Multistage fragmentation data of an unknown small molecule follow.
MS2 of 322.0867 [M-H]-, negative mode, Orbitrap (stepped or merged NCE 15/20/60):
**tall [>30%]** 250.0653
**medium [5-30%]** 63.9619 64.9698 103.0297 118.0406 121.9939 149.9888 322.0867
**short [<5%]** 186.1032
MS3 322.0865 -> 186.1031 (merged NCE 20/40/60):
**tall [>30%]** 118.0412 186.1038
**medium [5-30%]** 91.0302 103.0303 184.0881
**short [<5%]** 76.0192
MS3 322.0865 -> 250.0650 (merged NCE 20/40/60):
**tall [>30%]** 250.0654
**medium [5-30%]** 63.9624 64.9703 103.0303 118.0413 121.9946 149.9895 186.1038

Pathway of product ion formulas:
C14H16N3O4S- -(C3H4O2)-> C11H12N3O2S-
formula	C14H17N3O4S
smiles	N#Cc1cncc(S(=O)(=O)N(CCC(=O)O)C2CCCC2)c1
